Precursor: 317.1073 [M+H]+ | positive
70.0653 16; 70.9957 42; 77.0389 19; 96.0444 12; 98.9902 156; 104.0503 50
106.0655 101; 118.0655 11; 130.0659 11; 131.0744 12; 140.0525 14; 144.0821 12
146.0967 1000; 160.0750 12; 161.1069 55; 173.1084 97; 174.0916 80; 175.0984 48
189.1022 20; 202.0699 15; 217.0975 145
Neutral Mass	316.0994
Candidate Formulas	C15H16N4O2S (+2.0 ppm), C12H15ClF2N6 (-4.6 ppm), C9H19Cl2FN6O (+5.9 ppm), C14H20O6S (+6.2 ppm), C9H21ClN4O4S (+8.9 ppm); 61 CHNOPSFCl formulas within 10 ppm
Formula	C15H16N4O2S
Fragments	217.0975 C12H13N2O2+; 174.0916 C11H12NO+; 173.1084 C11H13N2+; 146.0967 C10H12N+; 106.0655 C7H8N+
Smiles	c1ccc(N2CCCC(NC(=O)c3snnc3C)C2=O)cc1
Name	4-methyl-N-(2-oxo-1-phenylpiperidin-3-yl)-1,2,3-thiadiazole-5-carboxamide
Instrument	Bruker timsTOF Pro 2
Collision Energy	40 eV
Ccs	175.2
